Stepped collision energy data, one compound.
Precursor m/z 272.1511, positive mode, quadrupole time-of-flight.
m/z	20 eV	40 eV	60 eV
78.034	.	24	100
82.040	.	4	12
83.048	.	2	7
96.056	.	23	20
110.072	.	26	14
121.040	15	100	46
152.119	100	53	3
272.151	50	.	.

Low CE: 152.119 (C8H14N3+) most intense. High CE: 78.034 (C5H4N+) most intense.
How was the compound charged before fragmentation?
[M+H]+
What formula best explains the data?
C14H17N5O
Name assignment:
N-(pyridin-2-yl)-5H,6H,7H,8H,9H,10H-[1,2,4]triazolo[4,3-a]azocine-3-carboxamide
SMILES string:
c1(NC(=O)c2nnc3n2CCCCCC3)ccccn1
